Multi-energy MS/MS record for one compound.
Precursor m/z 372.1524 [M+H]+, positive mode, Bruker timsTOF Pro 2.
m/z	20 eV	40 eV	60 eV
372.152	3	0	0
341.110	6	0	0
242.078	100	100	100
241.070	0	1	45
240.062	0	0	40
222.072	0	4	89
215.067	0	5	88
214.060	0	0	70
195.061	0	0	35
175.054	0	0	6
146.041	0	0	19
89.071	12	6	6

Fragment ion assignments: 242.078 C15H10F2N+; 241.070 C15H9F2N+; 240.062 C15H8F2N+; 146.041 C9H5FN+; 89.071 C3H9N2O+
What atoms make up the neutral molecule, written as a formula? C20H19F2N3O2
Structure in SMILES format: CNC(=O)CNC(=O)CCc1c(-c2ccc(F)cc2)[nH]c2ccc(F)cc12
